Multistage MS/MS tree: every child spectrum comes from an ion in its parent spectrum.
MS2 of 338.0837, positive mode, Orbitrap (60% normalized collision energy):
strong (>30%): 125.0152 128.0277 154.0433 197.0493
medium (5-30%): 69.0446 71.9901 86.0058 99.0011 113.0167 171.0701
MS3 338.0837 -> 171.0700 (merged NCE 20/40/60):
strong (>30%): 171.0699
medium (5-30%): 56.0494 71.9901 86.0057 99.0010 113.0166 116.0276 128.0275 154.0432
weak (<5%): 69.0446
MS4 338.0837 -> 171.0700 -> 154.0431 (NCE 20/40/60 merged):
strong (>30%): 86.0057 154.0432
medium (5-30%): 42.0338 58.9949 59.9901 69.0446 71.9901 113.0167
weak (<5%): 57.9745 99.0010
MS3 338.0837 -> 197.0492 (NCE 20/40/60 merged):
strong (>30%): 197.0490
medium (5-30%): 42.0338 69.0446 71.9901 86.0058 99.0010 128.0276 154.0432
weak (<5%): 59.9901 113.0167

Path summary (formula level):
C14H17ClN5OS+ -(C8H6ClNO)-> C6H11N4S+ -(H3N)-> C6H8N3S+
C14H17ClN5OS+ -(C7H8ClN)-> C7H9N4OS+
Q: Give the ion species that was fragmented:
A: [M+H]+
Q: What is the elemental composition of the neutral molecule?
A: C14H16ClN5OS
Q: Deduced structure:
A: Cc1nnc(N2CC(NC(=O)NCc3ccc(Cl)cc3)C2)s1
Q: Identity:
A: 1-[(4-Chlorophenyl)methyl]-3-[1-(5-methyl-1,3,4-thiadiazol-2-yl)azetidin-3-yl]urea
